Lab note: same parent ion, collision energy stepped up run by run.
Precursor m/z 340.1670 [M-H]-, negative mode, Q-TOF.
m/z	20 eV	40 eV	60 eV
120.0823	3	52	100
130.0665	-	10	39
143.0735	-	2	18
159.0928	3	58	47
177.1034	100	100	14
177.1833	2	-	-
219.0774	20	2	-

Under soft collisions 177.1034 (C10H13N2O-) leads; under hard collisions 120.0823 (C8H10N-) leads.
1. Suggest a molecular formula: C19H23N3O3
2. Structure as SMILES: COc1cccc(CNC(=O)NCC(=O)Nc2c(C)cccc2C)c1
